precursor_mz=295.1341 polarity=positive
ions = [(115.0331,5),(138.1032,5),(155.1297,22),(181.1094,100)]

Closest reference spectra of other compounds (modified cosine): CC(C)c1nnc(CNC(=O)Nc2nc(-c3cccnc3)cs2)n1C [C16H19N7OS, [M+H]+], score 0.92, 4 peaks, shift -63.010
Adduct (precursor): [M+H]+
Neutral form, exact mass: 294.1263
Possible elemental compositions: C14H21F3OS (+1.0 ppm), C12H18N6OS (+1.8 ppm), C11H19F5O3 (+4.7 ppm), C13H19N4O2P (+7.7 ppm); 30 CHNOPSFCl formulas within 10 ppm
Give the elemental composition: C12H18N6OS
Which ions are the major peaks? 181.1094 C8H13N4O+; 155.1297 C7H15N4+; 138.1032 C7H12N3+; 115.0331 C4H7N2S+
Which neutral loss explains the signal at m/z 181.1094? C4H6N2S
SMILES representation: Cc1csc(NC(=O)NCc2nnc(C(C)C)n2C)n1
Instrument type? Bruker timsTOF Pro 2
Energy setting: 20 eV
CCS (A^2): 172.3
